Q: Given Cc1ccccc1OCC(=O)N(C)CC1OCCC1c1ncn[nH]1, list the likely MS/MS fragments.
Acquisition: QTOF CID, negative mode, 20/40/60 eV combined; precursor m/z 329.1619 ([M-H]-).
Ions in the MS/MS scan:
strong (>30%): 107.050 181.109
medium (5-30%): 150.066 329.160
